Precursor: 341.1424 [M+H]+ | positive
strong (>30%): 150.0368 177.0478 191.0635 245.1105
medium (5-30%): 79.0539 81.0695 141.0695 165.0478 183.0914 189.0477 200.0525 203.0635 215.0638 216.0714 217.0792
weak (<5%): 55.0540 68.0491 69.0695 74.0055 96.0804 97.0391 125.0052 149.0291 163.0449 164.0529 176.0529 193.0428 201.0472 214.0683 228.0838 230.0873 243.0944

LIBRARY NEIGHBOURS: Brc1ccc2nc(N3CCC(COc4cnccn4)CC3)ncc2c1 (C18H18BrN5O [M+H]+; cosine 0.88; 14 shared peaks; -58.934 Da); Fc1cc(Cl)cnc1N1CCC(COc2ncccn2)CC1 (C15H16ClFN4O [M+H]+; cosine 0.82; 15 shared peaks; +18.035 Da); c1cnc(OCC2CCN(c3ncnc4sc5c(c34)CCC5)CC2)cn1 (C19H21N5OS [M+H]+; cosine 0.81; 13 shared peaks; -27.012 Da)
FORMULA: C18H20N4OS
PRECURSOR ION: C18H21N4OS+
RDBE: 11
SMILES: Cc1ccc2nc(N3CCC(COc4cnccn4)CC3)sc2c1
INSTRUMENT: Orbitrap ID-X
COLLISION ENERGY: NCE 60
